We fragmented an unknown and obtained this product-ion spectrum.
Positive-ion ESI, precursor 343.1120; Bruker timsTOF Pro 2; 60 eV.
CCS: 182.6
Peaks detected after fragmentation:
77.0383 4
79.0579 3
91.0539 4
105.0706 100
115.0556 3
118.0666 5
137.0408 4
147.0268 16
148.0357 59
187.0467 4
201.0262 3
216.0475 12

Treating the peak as [M+H-NH3]+ leaves a neutral of 343.1120 + 16.0193 = 359.1313 Da.
Accurate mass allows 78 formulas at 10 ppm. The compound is C18H21N3O3S (+2.5 ppm, 10 rings plus double bonds).
My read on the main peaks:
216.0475 C12H10NOS+, loss of C6H9NO2
105.0706 C8H9+, loss of C10H10N2O3S
91.0539 C7H7+, loss of C11H12N2O3S; benzyl/tropylium
77.0383 C6H5+, loss of C12H14N2O3S; phenyl
Fragment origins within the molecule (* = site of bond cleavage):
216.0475 *C(=O)c1csc(Cc2ccc(C)cc2)n1
105.0706 *Cc1ccc(C)cc1
91.0539 *c1ccc(C)cc1
77.0383 *c1ccc(*)cc1
Everything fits c1cc(Cc2nc(C(=O)N3CCOC(C)C3C(N)=O)cs2)ccc1C, a C18H21N3O3S molecule.
